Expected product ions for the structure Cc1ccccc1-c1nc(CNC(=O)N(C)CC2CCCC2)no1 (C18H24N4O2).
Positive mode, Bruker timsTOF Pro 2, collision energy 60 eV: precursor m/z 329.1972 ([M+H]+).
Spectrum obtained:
     peak_mz     Int. (%)   annotation
--------------------------------------
    143.0739           24
    142.0664            5
    119.0499           18
    116.0619            5
    115.0549            6
     91.0549           47        C7H7+
     83.0867          100       C6H11+
     81.0708            4        C6H9+
     79.0556            4        C6H7+
